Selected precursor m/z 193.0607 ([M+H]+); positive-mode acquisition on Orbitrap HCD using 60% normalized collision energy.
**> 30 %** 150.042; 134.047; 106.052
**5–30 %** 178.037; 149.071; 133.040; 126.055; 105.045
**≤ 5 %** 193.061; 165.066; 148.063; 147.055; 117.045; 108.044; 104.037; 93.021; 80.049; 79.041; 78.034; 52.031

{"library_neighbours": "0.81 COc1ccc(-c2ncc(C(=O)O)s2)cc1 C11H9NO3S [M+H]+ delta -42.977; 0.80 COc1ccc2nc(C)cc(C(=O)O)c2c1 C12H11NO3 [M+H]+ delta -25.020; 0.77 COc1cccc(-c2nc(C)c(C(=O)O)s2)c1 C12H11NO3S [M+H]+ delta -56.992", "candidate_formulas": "C9H8N2O3 (-0.4 ppm), C7H10F2N2S (+0.8 ppm)", "formula": "C9H8N2O3", "fragments": "178.037 C8H6N2O3+; 150.042 C7H6N2O2+; 149.071 C8H9N2O+; 134.047 C7H6N2O+; 133.040 C7H5N2O+; 106.052 C6H6N2+; 105.045 C6H5N2+; 104.037 C6H4N2+", "smiles": "COc1ccn2c(C(=O)O)cnc2c1", "name": "7-METHOXYIMIDAZO[1,2-A]PYRIDINE-3-CARBOXYLIC ACID"}
